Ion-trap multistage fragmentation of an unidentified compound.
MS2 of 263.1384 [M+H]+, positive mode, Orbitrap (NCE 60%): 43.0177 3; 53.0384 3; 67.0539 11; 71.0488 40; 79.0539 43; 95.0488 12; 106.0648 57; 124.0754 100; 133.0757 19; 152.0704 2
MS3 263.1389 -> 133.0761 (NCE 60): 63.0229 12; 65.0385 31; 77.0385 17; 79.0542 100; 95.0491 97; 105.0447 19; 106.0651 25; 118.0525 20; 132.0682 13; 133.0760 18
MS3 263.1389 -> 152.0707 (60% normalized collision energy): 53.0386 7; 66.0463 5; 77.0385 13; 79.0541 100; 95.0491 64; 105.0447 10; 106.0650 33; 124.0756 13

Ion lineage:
C14H19N2O3+ -(C6H10O3)-> C8H9N2+
Which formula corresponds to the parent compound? C14H18N2O3. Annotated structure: Cc1cc(C)nc(C(=O)NC2CC(CC(=O)O)C2)c1.
